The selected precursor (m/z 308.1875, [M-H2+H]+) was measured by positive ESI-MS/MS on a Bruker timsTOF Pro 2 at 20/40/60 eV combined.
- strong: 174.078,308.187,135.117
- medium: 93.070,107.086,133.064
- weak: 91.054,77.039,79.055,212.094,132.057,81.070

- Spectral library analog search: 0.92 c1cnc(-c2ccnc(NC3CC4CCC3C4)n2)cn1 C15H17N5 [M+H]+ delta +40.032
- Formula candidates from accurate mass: C18H23N5 (+1.7 ppm), C13H29FN3O2P (-7.3 ppm), C14H29ClFN3O (-7.9 ppm); 15 CHNOPSFCl formulas within 10 ppm
- What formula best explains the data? C18H23N5
- Determine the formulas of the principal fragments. 174.078 C8H8N5+, 135.117 C10H15+, 93.070 C7H9+
- Substructure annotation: pyrimidine
- Deduced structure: c1cnc(-c2ccnc(NC3CCC4CCCCC4C3)n2)cn1
